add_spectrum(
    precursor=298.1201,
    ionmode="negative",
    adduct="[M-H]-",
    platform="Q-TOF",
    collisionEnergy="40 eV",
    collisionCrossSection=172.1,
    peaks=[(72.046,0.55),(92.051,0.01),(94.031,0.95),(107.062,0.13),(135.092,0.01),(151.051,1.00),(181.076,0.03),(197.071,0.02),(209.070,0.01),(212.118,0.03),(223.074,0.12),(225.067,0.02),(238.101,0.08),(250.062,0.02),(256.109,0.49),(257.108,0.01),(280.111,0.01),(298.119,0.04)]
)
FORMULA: C16H17N3O3
SMILES: CC(=O)N(C)Cc1ccccc1NC(=O)c1cccnc1O
NAME: 2-hydroxy-N-{2-[(N-methylacetamido)methyl]phenyl}pyridine-3-carboxamide
